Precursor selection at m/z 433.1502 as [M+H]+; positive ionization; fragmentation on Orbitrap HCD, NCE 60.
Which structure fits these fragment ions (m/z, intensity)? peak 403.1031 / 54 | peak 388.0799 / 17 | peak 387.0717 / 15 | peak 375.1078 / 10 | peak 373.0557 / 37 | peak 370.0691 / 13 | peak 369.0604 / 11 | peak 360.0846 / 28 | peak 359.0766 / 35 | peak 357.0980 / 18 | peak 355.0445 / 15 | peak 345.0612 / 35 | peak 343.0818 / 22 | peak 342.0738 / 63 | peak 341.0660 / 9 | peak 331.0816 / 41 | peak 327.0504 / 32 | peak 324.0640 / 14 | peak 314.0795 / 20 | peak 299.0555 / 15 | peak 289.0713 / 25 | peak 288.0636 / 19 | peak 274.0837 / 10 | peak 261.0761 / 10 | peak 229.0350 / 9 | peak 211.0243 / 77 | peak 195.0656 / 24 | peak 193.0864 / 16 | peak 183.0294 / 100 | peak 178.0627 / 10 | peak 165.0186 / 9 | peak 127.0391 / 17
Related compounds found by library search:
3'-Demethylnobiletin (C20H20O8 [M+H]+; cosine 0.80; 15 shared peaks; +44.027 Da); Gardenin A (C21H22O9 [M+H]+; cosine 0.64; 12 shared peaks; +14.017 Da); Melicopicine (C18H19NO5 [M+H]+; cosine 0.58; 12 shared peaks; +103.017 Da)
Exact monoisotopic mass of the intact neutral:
432.1420
What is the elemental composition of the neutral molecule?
C22H24O9
Determine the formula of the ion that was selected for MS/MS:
C22H25O9+
Write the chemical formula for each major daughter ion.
403.1031 C20H19O9+, 375.1078 C19H19O8+, 357.0980 C19H17O7+, 193.0864 C11H13O3+
Biosynthetic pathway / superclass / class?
Shikimates and Phenylpropanoids / Flavonoids
What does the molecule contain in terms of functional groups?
methoxy; benzene ring
Which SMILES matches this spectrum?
COc1cc(-c2oc3c(OC)c(OC)cc(OC)c3c(=O)c2OC)cc(OC)c1OC
Name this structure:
Hibiscetin heptamethyl ether
In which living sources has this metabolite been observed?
Murraya paniculata, Murraya exotica
